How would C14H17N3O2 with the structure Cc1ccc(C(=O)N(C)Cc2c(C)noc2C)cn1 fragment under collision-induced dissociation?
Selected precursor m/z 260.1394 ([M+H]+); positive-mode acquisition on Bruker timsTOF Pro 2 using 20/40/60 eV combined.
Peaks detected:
Small peaks (0-5%)	78.0353 [C5H4N+], 121.0770 [C7H9N2+], 217.0982
Mid-size peaks (5-30%)	92.0506 [C6H6N+], 93.0584 [C6H7N+], 94.0661 [C6H8N+], 110.0611 [C6H8NO+], 120.0455 [C7H6NO+], 122.0611 [C7H8NO+], 133.0771 [C8H9N2+], 149.0719 [C8H9N2O+]
Big peaks (30-100%)	151.0875 [C8H11N2O+], 260.1405 [C14H18N3O2+]
CCS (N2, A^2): 160.6
